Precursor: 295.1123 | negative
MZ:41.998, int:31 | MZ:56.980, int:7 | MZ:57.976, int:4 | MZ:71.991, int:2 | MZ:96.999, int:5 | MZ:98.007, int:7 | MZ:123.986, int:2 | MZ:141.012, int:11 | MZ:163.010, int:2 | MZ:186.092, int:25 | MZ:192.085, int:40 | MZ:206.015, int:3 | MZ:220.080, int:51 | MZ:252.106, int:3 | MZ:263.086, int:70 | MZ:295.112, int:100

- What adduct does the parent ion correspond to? [M-H]-
- Neutral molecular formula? C14H20N2O3S
- Annotate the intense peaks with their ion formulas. 263.086 C13H15N2O2S-; 220.080 C12H14NOS-; 206.015 C9H6N2O2S-; 192.085 C11H14NS-; 141.012 C5H5N2OS-; 98.007 C4H4NS-; 96.999 C4H3NS-; 41.998 CNO-
- Which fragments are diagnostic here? 41.998 = cyanate
- What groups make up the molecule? amide; methoxy; thiophene
- Structure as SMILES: COC1(C(=O)Nc2csc(C(N)=O)c2)CCCCCC1
- Instrument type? Orbitrap ID-X, MSn scans merged into one pseudo-MS2
- Collision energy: merged NCE 20/40/45/60
